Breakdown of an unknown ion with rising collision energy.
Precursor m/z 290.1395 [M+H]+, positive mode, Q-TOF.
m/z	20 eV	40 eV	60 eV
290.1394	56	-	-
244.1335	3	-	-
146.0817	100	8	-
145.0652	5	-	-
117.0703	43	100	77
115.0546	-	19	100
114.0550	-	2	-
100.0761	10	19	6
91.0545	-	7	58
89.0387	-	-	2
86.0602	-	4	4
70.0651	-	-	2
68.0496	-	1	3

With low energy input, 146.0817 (C6H12NO3+) is the prominent product ion; with high energy input, 115.0546 (C9H7+) is.
Question: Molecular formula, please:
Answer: C16H19NO4
Question: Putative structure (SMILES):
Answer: COC1(C(=O)O)CCN(C(=O)C2Cc3ccccc3C2)C1
